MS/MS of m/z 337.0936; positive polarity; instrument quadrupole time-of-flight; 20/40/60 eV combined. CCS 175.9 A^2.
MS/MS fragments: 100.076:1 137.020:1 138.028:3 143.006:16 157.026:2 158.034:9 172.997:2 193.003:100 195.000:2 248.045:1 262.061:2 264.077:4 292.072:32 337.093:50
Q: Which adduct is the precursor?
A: [M+H]+
Q: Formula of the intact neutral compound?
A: C14H16ClF3N2O2
Q: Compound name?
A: (6R)-4-{[3-chloro-5-(trifluoromethyl)phenyl]methyl}-6-methylmorpholine-2-carboxamide
Q: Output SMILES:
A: CC1CN(Cc2cc(Cl)cc(C(F)(F)F)c2)CC(C(N)=O)O1
